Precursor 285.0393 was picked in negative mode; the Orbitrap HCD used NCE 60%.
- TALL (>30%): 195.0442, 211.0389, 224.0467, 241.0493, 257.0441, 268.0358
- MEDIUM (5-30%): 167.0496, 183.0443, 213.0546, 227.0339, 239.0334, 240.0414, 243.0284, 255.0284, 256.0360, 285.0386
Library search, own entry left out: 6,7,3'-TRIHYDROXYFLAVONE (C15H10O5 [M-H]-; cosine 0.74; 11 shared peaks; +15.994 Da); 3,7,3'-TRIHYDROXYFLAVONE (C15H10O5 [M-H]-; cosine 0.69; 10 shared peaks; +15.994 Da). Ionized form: [M-H]-. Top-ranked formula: C15H10O6. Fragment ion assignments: 268.0358 C15H8O5-, 257.0441 C14H9O5-, 241.0493 C14H9O4-, 224.0467 C14H8O3-, 211.0389 C13H7O3-. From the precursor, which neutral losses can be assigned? CO (carbon monoxide) to 257.0441. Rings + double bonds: 11. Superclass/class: Anthracenes / Anthraquinones. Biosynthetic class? Polyketides > Polycyclic aromatic polyketides. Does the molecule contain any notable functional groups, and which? ketone, phenol, alcohol, benzene ring. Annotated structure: O=C1c2cc(O)cc(O)c2C(=O)c2c(O)cc(CO)cc21. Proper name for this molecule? Citreorosein. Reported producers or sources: Hamigera avellanea, Rumex nepalensis and 4 more.
